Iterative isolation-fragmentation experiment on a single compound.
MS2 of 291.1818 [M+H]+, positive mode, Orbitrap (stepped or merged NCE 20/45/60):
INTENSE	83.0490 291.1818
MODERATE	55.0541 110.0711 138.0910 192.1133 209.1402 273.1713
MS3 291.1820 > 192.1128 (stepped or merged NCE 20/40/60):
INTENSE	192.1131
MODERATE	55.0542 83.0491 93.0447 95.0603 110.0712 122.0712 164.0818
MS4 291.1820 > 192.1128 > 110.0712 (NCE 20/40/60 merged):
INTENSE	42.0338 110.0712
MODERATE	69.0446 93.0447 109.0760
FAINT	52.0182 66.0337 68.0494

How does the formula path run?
C15H23N4O2+ -(C5H9NO)-> C10H14N3O+ -(C5H6O)-> C5H8N3+
- MolecularFormula: C15H22N4O2
- Inferred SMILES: Cc1nccc(NC2COCCC2NC(=O)C2CC2C)n1
